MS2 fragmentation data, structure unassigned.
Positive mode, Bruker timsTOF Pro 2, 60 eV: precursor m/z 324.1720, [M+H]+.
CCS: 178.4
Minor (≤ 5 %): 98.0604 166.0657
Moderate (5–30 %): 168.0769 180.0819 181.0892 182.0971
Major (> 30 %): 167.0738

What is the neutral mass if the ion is [M+H]+? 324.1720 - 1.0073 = 323.1647 Da.
Tolerance 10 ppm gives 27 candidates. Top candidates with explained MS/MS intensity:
C10H23FN7O2P +3.8 ppm, 92%
C19H21N3O2 +4.2 ppm, 100%
C24H21N -8.3 ppm, 92%
m/z 98.0604 cannot arise from C24H21N, but from C19H21N3O2 it is readily C5H8NO+.
Assigned: C19H21N3O2; ppm error +4.2; rings + double bonds 11.
Fragment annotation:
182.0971 C13H12N+, loss of C6H10N2O2
181.0892 C13H11N+, loss of C6H11N2O2
180.0819 C13H10N+, loss of C6H12N2O2
167.0738 C12H9N+, loss of C7H13N2O2
166.0657 C12H8N+, loss of C7H14N2O2
Structure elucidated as N(C(=O)CN1CCCC1=O)C(c1cccc(C)c1)c1ccccn1; its formula is C19H21N3O2.
